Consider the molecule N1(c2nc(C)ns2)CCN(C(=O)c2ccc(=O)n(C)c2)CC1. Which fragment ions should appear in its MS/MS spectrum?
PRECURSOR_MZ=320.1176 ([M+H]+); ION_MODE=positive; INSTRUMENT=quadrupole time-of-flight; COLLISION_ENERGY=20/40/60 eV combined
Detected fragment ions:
80.0499 2.1 <C5H6N+>
95.0132 8.3
108.0448 7.7 <C6H6NO+>
136.0397 100.0 <C7H6NO2+>
205.0978 3.3 <C11H13N2O2+>
320.1178 16.8 <C14H18N5O2S+>
CCS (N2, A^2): 182.0
